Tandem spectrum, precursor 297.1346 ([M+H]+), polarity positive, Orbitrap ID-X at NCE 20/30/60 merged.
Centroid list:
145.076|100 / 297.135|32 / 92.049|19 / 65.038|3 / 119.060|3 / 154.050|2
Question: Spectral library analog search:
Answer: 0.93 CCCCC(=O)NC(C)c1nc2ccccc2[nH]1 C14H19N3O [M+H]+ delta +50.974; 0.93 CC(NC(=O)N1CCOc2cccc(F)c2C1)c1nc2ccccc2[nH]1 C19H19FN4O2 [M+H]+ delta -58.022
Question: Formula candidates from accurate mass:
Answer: C16H16N4O2 (0.0 ppm), C8H17F5N4O2 (+0.5 ppm), C8H20N6O4S (+2.2 ppm), C9H16N10S (-2.3 ppm), C13H17FN4O3 (-3.9 ppm); 15 CHNOPSFCl formulas within 5 ppm
Question: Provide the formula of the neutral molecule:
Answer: C16H16N4O2
Question: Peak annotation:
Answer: 145.076 C9H9N2+; 92.049 C6H6N+
Question: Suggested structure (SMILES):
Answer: CC(NC(=O)c1cc(C2CC2)on1)c1nc2ccccc2[nH]1
